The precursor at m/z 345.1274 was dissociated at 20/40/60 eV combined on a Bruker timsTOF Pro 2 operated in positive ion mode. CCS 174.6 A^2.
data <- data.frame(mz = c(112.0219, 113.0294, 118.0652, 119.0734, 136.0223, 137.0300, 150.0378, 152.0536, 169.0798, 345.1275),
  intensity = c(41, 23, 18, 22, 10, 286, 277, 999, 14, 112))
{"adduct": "[M+H]+", "neutral_mass": "344.1195", "formula": "C18H20N2O3S", "groups": "carboxylic acid; amide; benzene ring; thiazole", "smiles": "Cc1csc(C(NC(=O)CCc2ccc(C(=O)O)cc2)C2CC2)n1", "name": "4-(2-{[cyclopropyl(4-methyl-1,3-thiazol-2-yl)methyl]carbamoyl}ethyl)benzoic acid"}
